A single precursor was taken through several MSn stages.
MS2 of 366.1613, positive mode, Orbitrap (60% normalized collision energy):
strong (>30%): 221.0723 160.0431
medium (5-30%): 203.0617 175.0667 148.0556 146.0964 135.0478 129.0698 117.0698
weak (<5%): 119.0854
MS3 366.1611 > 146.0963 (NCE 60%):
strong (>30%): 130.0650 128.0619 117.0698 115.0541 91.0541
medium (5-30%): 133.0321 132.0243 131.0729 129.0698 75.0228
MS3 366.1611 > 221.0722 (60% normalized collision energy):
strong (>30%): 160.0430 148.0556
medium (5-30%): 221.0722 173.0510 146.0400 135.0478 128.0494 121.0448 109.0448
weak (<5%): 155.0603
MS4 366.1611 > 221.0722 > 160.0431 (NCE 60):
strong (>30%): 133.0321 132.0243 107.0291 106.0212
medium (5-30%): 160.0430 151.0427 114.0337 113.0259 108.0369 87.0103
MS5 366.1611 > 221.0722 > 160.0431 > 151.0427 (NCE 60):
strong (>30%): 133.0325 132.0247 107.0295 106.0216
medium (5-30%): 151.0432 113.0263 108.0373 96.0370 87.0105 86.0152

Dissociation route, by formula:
C21H21FN3O2+ -(C11H9FN2O2)-> C10H12N+
Adduct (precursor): [M+H]+
Write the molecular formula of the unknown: C21H20FN3O2
Report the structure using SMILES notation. Cc1cc(F)ccc1-n1ccc(C(=O)N2CCc3ccccc3C2CO)n1
